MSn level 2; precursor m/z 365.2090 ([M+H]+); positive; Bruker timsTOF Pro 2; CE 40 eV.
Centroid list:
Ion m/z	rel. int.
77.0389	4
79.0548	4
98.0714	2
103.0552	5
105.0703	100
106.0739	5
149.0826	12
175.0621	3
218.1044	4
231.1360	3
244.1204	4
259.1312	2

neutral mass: 364.2012
precursor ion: C20H25N6O+
fragments: 244.1204 C12H14N5O+, 218.1044 C10H12N5O+, 175.0621 C8H7N4O+, 149.0826 C7H9N4+, 105.0703 C8H9+, 103.0552 C8H7+, 79.0548 C6H7+, 77.0389 C6H5+
diagnostic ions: 77.0389 = phenyl
formula: C20H24N6O
rdbe: 12
groups: amide; tertiary amine; benzene ring; piperazine; pyrimidine
smiles: Cc1cccc(CN2CCN(C(=O)c3nc4nc(C)cc(C)n4n3)CC2)c1
